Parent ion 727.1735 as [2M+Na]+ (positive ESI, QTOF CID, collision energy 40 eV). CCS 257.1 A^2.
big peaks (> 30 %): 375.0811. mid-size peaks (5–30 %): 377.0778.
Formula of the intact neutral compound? C16H20N2O3S2
Precursor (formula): C32H40N4NaO6S4+
